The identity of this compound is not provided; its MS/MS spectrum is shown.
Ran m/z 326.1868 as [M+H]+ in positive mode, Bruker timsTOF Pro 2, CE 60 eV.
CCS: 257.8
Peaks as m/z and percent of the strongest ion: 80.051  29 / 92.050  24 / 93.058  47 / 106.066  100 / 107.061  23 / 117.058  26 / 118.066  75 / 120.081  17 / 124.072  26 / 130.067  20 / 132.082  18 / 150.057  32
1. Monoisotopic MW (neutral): 325.1790
2. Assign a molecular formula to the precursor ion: C19H24N3O2+
3. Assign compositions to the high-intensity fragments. 150.057 C8H8NO2+, 118.066 C8H8N+, 106.066 C7H8N+, 93.058 C6H7N+, 80.051 C5H6N+
4. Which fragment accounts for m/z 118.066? C8H8N+
5. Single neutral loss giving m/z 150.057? C11H16N2
6. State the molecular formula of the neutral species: C19H23N3O2
7. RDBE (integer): 10
8. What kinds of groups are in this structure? amide; methoxy; pyridine
9. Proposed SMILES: COc1ccc(CC(=O)N2CCCCCC2c2ccncc2)nc1
